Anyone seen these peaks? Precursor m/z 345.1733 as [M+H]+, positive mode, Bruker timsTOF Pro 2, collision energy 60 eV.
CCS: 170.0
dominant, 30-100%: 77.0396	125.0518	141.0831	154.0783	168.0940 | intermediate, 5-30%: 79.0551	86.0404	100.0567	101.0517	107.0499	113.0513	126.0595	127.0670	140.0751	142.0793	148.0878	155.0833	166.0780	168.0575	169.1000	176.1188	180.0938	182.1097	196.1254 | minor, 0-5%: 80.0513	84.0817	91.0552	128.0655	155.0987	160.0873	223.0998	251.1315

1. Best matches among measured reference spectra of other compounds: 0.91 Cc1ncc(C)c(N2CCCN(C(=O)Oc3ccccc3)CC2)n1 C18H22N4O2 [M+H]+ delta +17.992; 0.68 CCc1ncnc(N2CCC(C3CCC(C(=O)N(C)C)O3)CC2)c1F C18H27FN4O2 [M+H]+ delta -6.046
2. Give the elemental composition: C18H21FN4O2
3. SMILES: Cc1nc(C)c(F)c(N2CCCN(C(=O)Oc3ccccc3)CC2)n1
